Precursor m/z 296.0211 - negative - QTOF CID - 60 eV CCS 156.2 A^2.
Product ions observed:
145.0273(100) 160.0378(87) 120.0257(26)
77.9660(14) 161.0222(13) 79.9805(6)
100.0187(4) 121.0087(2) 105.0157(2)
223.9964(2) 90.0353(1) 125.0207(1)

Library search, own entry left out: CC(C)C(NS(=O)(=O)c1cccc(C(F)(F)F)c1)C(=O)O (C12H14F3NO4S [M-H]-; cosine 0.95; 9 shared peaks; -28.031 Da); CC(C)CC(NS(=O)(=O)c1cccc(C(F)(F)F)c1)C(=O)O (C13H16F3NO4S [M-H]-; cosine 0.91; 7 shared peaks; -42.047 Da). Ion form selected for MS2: [M-H]-. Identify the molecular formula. C10H10F3NO4S. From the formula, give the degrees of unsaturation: 5. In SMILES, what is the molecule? FC(F)(F)c1cccc(S(=O)(=O)NC(C)C(=O)O)c1.
